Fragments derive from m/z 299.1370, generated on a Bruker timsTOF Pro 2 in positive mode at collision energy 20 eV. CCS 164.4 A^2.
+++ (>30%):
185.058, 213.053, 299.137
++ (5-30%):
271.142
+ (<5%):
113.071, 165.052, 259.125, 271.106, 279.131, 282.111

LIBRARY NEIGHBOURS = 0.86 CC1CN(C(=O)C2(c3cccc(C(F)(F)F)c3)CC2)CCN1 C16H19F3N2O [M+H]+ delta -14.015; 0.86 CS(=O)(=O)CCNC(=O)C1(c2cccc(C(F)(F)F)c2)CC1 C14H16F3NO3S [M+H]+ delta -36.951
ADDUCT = [M+H]+
NEUTRAL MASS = 298.1293
FORMULA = C15H17F3N2O
FRAGMENTS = 271.142 C14H18F3N2+; 213.053 C11H8F3O+; 185.058 C10H8F3+
SMILES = C1CC1(C(=O)N1CCC(N)C1)c1cccc(C(F)(F)F)c1
